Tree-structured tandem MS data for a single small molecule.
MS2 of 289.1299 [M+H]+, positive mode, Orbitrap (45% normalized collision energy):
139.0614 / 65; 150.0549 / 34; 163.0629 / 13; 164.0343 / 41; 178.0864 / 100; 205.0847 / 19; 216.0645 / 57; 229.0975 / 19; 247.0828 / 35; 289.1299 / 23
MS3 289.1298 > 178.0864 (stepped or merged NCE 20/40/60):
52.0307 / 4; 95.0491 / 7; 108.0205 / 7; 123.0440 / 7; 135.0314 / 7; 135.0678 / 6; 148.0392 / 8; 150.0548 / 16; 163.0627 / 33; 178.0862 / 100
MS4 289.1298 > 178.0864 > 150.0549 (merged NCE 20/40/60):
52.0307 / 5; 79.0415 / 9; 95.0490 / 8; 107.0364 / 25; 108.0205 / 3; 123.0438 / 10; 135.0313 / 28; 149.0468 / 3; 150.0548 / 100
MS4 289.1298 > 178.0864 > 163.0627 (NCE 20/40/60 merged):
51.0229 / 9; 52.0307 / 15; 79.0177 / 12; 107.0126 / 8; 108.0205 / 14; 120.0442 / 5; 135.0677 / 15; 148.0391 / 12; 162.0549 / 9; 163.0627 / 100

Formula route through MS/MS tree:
C14H17N4O3+ -(C4H5N3O)-> C10H12NO2+ -(C2H4)-> C8H8NO2+
C14H17N4O3+ -(C4H5N3O)-> C10H12NO2+ -(CH3)-> C9H9NO2+
Question: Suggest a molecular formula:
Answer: C14H16N4O3
Question: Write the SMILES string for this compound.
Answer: COc1ccc2c(c1)N(C(=O)c1cnnn1C)CC(C)O2
